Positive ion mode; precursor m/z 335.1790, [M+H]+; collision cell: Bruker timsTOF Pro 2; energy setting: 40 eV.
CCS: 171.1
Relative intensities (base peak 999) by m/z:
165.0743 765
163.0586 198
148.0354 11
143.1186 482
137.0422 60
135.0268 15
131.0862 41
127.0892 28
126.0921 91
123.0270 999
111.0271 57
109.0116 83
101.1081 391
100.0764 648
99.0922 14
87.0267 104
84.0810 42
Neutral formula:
C18H26N2O2S
RDBE:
7
Deduced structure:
CC(=O)N1CCCN(C(=O)C(Sc2ccccc2)C(C)C)CC1
